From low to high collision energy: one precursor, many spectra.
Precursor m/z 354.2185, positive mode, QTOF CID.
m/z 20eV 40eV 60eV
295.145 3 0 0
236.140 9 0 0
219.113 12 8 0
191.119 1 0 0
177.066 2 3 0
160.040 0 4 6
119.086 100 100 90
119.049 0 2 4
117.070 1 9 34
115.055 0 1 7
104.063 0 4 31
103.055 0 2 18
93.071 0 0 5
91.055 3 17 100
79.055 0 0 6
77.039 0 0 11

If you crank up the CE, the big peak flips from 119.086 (C9H11+) to 91.055 (C7H7+).
ADDUCT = [M+H]+
FRAGMENTS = 219.113 C12H15N2O2+, 119.086 C9H11+, 117.070 C9H9+, 104.063 C8H8+, 103.055 C8H7+, 91.055 C7H7+, 77.039 C6H5+
FORMULA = C21H27N3O2
SMILES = CCCNC(=O)c1cccc(CNC(=O)NCc2ccc(CC)cc2)c1
